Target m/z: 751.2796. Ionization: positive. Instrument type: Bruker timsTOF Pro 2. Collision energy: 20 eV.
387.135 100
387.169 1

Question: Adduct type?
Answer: [2M+Na]+
Question: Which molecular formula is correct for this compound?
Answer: C18H24N2O4S
Question: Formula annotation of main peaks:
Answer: 387.135 C18H24N2NaO4S+
